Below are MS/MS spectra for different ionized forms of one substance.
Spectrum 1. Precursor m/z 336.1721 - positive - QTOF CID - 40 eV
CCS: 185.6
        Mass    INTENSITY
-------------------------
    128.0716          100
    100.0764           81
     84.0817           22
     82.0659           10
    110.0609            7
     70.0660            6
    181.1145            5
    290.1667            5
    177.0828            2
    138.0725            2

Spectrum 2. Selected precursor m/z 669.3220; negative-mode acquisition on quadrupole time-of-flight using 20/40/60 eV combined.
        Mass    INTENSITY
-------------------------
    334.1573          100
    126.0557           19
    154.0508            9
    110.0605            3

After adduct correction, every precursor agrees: 335.1648 from 336.1721 as [M+H]+; 335.1646 from 669.3220 as [2M-H]-.
Formula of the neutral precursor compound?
C17H22FN3O3
Major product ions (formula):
from the [2M-H]- precursor, 334.1573 C17H21FN3O3-, 154.0508 C7H8NO3-, 126.0557 C6H8NO2-
Proposed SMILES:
O=C(O)C1CCCN1CC(=O)N1CCN(c2ccc(F)cc2)CC1
